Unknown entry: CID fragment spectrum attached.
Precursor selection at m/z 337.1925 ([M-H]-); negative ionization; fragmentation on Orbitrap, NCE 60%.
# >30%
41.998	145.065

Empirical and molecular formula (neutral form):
C21H26N2O2
Any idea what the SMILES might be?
Cc1ccccc1CCC(=O)NC(c1cccnc1)C1CCOCC1
